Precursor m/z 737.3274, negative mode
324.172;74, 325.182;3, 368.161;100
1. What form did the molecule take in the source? [2M-H]-
2. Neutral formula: C20H23N3O4
3. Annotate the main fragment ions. 368.161 C20H22N3O4-, 324.172 C19H22N3O2-
4. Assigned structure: Cc1c(C(=O)O)cnn1-c1ccc(C(=O)N(CC2CCOC2)C2CC2)cc1
5. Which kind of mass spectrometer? Bruker timsTOF Pro 2
6. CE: 40 eV
7. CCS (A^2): 240.1
